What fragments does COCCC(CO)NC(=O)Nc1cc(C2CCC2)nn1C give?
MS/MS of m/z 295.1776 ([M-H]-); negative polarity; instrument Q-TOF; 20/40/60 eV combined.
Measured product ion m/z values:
81.022 [3] / 107.049 [68] / 122.071 [40] / 144.066 [100] / 150.102 [93]
